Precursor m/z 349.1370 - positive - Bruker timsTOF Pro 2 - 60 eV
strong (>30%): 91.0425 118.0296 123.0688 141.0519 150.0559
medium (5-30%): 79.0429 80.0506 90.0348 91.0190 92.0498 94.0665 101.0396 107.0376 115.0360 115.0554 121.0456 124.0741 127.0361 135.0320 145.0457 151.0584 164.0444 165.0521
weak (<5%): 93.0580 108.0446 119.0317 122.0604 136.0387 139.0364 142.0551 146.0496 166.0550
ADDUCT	[M+H]+
FORMULA	C18H18F2N2O3
GROUPS	amide, alcohol, methoxy, benzene ring, pyridine, pyrrolidine, aryl fluoride
SMILES	COc1ccc(CC(=O)N2CC(O)CC2c2ccc(F)c(F)c2)nc1
